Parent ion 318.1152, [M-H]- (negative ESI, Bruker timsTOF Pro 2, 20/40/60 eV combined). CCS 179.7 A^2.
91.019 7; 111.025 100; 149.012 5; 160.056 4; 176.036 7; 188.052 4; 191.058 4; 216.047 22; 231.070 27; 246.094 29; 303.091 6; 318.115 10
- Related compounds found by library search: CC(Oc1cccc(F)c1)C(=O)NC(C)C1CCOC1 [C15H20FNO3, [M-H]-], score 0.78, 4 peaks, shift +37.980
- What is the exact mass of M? 319.1220
- Which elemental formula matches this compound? C17H18FNO4
- Library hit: N-(3,4-dimethoxyphenyl)-2-(4-fluorophenoxy)propanamide
- Deduced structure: COc1ccc(NC(=O)C(C)Oc2ccc(F)cc2)cc1OC
